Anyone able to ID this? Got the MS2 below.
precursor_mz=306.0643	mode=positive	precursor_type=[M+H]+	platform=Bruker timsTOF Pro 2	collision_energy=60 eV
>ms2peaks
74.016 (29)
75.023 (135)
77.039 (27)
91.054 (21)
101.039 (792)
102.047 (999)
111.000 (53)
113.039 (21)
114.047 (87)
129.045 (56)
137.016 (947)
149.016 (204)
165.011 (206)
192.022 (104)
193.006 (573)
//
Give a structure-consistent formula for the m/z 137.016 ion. C8H6Cl+. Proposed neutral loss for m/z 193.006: C4H7N3O. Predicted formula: C14H12ClN3O3. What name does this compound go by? 5-chloro-N-(4-ethyl-1,2,5-oxadiazol-3-yl)-3-methyl-1-benzofuran-2-carboxamide. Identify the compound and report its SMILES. CCc1nonc1NC(=O)c1oc2ccc(Cl)cc2c1C.
